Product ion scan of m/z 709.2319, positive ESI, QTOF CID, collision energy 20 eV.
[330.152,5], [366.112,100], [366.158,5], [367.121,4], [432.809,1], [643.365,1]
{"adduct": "[2M+Na]+", "neutral_mass": "343.1220", "formula": "C19H18FNO4"}
